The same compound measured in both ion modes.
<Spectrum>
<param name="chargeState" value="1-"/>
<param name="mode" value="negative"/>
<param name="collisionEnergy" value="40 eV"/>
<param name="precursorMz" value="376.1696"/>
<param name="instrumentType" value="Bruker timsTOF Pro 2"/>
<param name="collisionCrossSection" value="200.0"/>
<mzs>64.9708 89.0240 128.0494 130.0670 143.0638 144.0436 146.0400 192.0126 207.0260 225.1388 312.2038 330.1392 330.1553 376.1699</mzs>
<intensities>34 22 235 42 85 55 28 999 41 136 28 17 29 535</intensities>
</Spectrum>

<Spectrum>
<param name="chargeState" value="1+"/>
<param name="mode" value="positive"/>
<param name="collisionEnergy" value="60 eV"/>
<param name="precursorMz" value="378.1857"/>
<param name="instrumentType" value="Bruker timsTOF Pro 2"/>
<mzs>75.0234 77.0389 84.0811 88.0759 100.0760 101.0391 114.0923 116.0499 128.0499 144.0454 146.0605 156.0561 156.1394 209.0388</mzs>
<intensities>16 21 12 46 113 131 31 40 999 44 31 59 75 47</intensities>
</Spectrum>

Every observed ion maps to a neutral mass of 377.1769 from 376.1696 as [M-H]-, 377.1784 from 378.1857 as [M+H]+.
FORMULA	C19H27N3O3S
FRAGMENTS	from the [M+H]+ precursor, 156.1394 C9H18NO+, 128.0499 C9H6N+, 114.0923 C6H12NO+, 100.0760 C5H10NO+, 88.0759 C4H10NO+
SMILES	CC(C)CC(CNS(=O)(=O)c1cccc2cnccc12)N1CCOCC1
